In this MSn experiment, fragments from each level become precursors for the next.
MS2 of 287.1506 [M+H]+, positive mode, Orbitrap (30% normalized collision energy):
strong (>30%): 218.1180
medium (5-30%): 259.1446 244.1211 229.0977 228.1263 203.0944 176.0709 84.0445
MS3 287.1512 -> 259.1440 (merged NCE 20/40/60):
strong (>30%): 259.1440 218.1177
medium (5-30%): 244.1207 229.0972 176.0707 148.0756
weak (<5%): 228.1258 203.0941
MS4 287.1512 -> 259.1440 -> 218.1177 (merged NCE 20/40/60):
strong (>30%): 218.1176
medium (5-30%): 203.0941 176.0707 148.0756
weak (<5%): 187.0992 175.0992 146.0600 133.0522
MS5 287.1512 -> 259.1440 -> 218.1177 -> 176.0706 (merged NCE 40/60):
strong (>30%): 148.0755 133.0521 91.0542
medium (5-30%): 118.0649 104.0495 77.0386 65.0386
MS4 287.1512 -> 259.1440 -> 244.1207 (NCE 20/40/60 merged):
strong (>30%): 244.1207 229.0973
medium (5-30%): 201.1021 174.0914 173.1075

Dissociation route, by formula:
C15H19N4O2+ -(N2)-> C15H19N2O2+ -(C2H3N)-> C13H16NO2+ -(C3H6)-> C10H10NO2+
C15H19N4O2+ -(N2)-> C15H19N2O2+ -(CH3)-> C14H16N2O2+
Question: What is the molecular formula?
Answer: C15H18N4O2
Question: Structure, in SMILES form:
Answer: COc1ccc2c(c1)CCCCN2C(=O)c1cn(C)nn1
